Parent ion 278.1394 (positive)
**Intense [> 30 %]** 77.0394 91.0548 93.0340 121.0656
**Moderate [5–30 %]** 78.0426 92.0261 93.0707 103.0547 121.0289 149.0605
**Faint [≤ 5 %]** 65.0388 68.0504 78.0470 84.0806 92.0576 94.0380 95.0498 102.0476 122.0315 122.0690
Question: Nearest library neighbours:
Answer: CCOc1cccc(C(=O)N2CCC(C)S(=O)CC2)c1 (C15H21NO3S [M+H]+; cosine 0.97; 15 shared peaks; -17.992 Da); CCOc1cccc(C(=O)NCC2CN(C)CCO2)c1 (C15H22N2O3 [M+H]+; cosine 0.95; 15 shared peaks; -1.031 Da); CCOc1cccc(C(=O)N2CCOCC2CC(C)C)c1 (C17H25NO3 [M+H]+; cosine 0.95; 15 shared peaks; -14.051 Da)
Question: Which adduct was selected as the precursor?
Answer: [M+H]+
Question: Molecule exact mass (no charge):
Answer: 277.1314
Question: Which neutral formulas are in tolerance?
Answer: C8H16F5N5 (-1.7 ppm), C15H19NO4 (+2.6 ppm), C16H20FNS (+7.5 ppm); 16 CHNOPSFCl formulas within 10 ppm
Question: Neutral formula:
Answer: C15H19NO4
Question: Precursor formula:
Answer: C15H20NO4+
Question: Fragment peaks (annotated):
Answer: 149.0605 C9H9O2+, 121.0656 C8H9O+, 121.0289 C7H5O2+, 103.0547 C8H7+, 93.0340 C6H5O+, 92.0261 C6H4O+, 91.0548 C7H7+, 77.0394 C6H5+
Question: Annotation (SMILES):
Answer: C(=O)(c1cccc(OCC)c1)N1CCC(C)(C(=O)O)C1
Question: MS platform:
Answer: Bruker timsTOF Pro 2
Question: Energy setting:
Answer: 60 eV
Question: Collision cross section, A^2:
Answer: 165.1
